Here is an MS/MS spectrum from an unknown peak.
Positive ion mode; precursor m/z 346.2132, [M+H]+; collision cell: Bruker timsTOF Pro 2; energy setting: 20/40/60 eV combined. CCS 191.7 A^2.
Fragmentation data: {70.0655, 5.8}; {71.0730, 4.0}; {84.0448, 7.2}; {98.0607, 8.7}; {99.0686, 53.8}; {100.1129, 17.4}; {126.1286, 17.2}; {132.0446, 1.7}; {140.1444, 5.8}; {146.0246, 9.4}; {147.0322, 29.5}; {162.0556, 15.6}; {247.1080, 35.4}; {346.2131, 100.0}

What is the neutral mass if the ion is [M+H]+? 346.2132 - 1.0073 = 345.2059 Da.
Candidate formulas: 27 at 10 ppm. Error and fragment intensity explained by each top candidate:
C19H27N3O3 +2.0 ppm, 100%
C14H28ClN7O +4.5 ppm, 99%
C13H28N7O2P +5.0 ppm, 88%
C12H24FN9O2 +6.4 ppm, 87%
Fragment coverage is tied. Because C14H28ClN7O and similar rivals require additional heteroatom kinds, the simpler C19H27N3O3 is chosen (+2.0 ppm; RDBE 8).
Fragment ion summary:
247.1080 C13H15N2O3+, loss of C6H13N
162.0556 C9H8NO2+, loss of C10H20N2O
147.0322 C8H5NO2+, loss of C11H23N2O
146.0246 C8H4NO2+, loss of C11H24N2O
126.1286 C8H16N+, loss of C11H12N2O3
100.1129 C6H14N+, loss of C13H14N2O3
99.0686 C5H9NO+, loss of C14H19N2O2
98.0607 C5H8NO+, loss of C14H20N2O2
84.0448 C4H6NO+, loss of C15H22N2O2
These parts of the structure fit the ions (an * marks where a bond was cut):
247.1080 *C(C)CNC(=O)COc1ccc(C#N)cc1OC
162.0556 *COc1ccc(C#N)cc1OC
147.0322 *Oc1ccc(C#N)cc1OC
146.0246 *Oc1ccc(C#N)cc1OC
Answer: 2-(4-cyano-2-methoxyphenoxy)-N-[2-(4-methylpiperidin-1-yl)propyl]acetamide; C19H27N3O3; COc1cc(C#N)ccc1OCC(=O)NCC(C)N1CCC(C)CC1
